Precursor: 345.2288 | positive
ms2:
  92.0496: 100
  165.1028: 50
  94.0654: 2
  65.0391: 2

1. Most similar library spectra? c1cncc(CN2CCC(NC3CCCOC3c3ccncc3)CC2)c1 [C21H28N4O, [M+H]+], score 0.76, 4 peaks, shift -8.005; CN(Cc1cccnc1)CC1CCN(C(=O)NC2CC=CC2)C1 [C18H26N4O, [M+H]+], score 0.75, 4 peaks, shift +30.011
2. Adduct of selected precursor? [M+H]+
3. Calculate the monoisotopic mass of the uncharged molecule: 344.2212
4. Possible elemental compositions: C19H28N4O2 (+0.9 ppm), C16H29FN4O3 (-2.5 ppm), C16H32N4O2S (-8.9 ppm); 23 CHNOPSFCl formulas within 10 ppm
5. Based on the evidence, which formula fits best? C19H28N4O2
6. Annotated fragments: 165.1028 C9H13N2O+, 92.0496 C6H6N+
7. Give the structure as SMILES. CCn1cc(C2OCCCC2CN(CCO)Cc2cccnc2)cn1
8. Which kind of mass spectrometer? Bruker timsTOF Pro 2
9. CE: 40 eV
10. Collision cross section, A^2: 177.9
